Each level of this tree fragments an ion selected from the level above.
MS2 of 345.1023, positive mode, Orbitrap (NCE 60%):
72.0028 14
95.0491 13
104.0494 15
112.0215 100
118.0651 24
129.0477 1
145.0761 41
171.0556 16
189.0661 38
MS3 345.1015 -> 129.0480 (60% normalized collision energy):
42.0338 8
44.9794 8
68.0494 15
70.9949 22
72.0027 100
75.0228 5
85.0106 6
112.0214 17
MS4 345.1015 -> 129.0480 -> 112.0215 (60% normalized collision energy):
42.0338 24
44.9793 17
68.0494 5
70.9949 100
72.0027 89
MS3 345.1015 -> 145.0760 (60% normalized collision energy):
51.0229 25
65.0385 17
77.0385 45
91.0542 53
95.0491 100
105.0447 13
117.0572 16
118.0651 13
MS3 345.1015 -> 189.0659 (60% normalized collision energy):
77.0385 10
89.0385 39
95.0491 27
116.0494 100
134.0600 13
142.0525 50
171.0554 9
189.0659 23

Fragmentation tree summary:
C16H17N4O3S+ -(C11H8N2O3)-> C5H9N2S+ -(H3N)-> C5H6NS+
C16H17N4O3S+ -(C7H8N2O3S)-> C9H9N2+
C16H17N4O3S+ -(C6H8N2OS)-> C10H9N2O2+
Q: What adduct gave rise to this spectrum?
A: [M+H]+
Q: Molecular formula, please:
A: C16H16N4O3S
Q: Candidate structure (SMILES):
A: Cc1csc(CNC(=O)C2CC(C(=O)O)=NN2c2ccccc2)n1
